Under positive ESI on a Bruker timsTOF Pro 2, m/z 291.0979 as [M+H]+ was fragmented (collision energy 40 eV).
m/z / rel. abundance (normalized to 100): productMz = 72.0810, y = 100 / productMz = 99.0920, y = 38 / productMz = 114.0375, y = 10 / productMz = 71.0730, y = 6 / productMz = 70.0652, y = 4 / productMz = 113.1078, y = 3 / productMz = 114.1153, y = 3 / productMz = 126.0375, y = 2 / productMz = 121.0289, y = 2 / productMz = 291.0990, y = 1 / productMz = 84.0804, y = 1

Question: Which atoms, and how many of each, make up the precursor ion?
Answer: C12H17F2N2O2S+
Question: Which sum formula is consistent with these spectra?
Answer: C12H16F2N2O2S
Question: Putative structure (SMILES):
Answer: CCN1CCN(S(=O)(=O)c2ccc(F)c(F)c2)CC1
